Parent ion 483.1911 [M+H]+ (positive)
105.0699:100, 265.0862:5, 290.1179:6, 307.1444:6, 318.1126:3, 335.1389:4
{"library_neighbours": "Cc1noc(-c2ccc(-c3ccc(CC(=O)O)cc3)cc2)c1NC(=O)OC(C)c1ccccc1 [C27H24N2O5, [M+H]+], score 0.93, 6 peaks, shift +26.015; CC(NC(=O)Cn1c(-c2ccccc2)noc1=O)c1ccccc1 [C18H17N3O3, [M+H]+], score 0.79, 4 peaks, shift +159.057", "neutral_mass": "482.1842", "candidate_formulas": "C29H26N2O5 (-0.7 ppm), C16H37Cl2N4O6P (+2.2 ppm), C19H37Cl2FO8 (-2.3 ppm), C20H32ClF5O5 (-4.2 ppm); 156 CHNOPSFCl formulas within 5 ppm", "formula": "C29H26N2O5", "precursor_ion": "C29H27N2O5+", "smiles": "Cc1noc(-c2ccc(-c3ccc(C4(C(=O)O)CC4)cc3)cc2)c1NC(=O)OC(C)c1ccccc1", "instrument": "Orbitrap ID-X", "collision_energy": "NCE 30%"}
